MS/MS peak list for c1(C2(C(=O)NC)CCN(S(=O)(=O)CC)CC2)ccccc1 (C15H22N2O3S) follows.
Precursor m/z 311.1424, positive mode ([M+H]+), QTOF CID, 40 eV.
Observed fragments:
strong (>30%): 148.0436 131.0864
medium (5-30%): 252.1053 160.1127 159.1054 143.0863 129.0699 128.0629 122.0280 117.0707 91.0548 84.0808
